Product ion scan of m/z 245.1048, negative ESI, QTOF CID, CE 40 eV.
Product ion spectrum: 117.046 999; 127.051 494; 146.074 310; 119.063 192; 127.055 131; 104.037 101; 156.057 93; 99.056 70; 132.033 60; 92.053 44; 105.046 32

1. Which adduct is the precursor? [M-H]-
2. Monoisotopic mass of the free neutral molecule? 246.1117
3. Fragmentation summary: 156.057 C9H6N3-, 146.074 C8H8N3-, 127.051 C5H7N2O2-, 117.046 C7H5N2-, 104.037 C6H4N2-
4. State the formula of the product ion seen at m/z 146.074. C8H8N3-
5. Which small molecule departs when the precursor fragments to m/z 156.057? C3H7NO2
6. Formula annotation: C12H14N4O2
7. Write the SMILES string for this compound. CCNC(=O)CNC(=O)c1ccc(C#N)c(C)n1
